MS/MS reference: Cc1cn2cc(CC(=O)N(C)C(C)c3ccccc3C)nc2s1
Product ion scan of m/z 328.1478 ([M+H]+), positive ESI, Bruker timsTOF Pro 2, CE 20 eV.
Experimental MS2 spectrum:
mass & norm. int. \\
119.086 & 19 \\
151.033 & 7 \\
179.028 & 3 \\
192.060 & 3 \\
210.070 & 100 \\
328.149 & 3 \\
